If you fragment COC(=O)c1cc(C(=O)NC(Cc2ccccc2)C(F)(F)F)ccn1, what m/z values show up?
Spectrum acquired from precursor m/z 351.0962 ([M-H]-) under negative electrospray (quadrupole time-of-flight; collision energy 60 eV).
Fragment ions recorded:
5-30%:
68.9959 [CF3-], 75.9998 [C2F2N-], 113.0131, 114.0217, 116.0497 [C8H6N-], 121.0163 [C6H3NO2-], 135.0119, 175.0144, 180.0132, 190.0382 [C9H6N2O3-], 192.0326
above 30% of base peak:
77.0271 [C5H3N-], 101.0399 [C8H5-], 131.0251 [C7H3N2O-], 136.0402 [C7H6NO2-], 239.0277 [C10H5F2N2O3-]
